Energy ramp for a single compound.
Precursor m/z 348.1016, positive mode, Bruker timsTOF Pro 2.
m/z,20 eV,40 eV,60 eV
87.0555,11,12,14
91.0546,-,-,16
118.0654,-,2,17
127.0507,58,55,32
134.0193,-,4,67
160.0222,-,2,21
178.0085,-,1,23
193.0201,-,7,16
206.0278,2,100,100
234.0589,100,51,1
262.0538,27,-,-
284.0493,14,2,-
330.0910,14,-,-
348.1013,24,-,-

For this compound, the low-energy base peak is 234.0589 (C12H12NO2S+) and the high-energy base peak is 206.0278 (C10H8NO2S+).
{"adduct": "[M+H]+", "fragments": "330.0910 C16H16N3O3S+; 284.0493 C14H10N3O2S+; 262.0538 C13H12NO3S+; 234.0589 C12H12NO2S+; 206.0278 C10H8NO2S+; 193.0201 C9H7NO2S+; 160.0222 C9H6NS+; 127.0507 C5H7N2O2+", "formula": "C16H17N3O4S", "smiles": "CCOC(=O)c1cc2cc(NCC(=O)N3CCNC3=O)ccc2s1"}
